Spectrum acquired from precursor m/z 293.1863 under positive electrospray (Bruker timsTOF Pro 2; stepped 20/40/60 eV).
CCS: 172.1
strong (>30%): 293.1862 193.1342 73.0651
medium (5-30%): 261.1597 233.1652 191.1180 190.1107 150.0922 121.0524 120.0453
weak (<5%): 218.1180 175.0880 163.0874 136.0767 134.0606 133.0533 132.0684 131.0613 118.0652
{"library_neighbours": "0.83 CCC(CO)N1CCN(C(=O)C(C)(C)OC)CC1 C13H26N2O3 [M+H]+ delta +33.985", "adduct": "[M+H]+", "formula": "C16H24N2O3", "fragments": "261.1597 C15H21N2O2+, 193.1342 C11H17N2O+, 73.0651 C4H9O+", "neutral_losses": "CH4O (methanol) to 261.1597", "name": "2-methoxy-1-[4-(2-methoxyphenyl)piperazin-1-yl]-2-methylpropan-1-one", "smiles": "COc1ccccc1N1CCN(C(=O)C(C)(C)OC)CC1"}
